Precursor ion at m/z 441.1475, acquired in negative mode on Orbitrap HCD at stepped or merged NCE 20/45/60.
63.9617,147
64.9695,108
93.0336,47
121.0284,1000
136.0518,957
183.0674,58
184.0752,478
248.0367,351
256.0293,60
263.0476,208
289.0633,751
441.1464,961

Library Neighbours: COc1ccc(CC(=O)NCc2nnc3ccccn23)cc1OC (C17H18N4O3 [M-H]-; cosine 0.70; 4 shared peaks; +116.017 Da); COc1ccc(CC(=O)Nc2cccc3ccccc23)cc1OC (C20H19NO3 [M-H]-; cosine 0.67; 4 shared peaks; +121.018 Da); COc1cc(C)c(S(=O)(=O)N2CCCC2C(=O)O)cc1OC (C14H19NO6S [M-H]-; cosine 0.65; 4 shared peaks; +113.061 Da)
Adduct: [M-H]-
Formula: C23H26N2O5S
Smiles: COc1ccc(CC(C)NS(=O)(=O)c2cc3c4c(c2)c(C)cc(=O)n4CC3)cc1OC
